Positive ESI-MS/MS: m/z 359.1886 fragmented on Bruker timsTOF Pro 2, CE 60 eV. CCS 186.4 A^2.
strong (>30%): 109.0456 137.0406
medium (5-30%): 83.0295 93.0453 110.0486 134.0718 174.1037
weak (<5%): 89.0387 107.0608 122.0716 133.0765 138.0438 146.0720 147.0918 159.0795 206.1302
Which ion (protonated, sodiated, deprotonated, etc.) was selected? [M+H]+. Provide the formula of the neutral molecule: C19H23FN4O2. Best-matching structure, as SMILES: n1cnc(C)cc1N1CC(OC)CC1CNC(=O)c1cccc(F)c1C.
